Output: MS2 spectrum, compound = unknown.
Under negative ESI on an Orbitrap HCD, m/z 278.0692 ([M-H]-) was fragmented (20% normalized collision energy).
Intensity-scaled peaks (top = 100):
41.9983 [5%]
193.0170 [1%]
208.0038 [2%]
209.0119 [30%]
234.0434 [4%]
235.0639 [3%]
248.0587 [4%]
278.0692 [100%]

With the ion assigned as [M-H]-, the free molecule has mass 278.0692 + 1.0073 = 279.0765.
Q: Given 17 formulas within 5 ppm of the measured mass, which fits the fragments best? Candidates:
C12H14N3O3P -2.9 ppm, 96%
C13H14ClN3O2 -3.5 ppm, 100%
C10H17NO6S -4.2 ppm, 100%
C6H13F4N5OS -4.4 ppm, 100%
C5H16Cl2FN7O -4.5 ppm, 91%
Fragments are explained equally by C13H14ClN3O2 and C10H17NO6S; identified formula C13H14ClN3O2 (-3.5 ppm, RDBE 8).
My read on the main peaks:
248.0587 C12H11ClN3O-, loss of formaldehyde (CH2O)
235.0639 C12H12ClN2O-, loss of isocyanic acid (CHNO)
234.0434 C11H9ClN3O-, loss of C2H4O
41.9983 CNO-, loss of C12H13ClN2O; cyanate
This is Imepitoin (C13H14ClN3O2): O=C1N=C(N2CCOCC2)CN1c1ccc(Cl)cc1
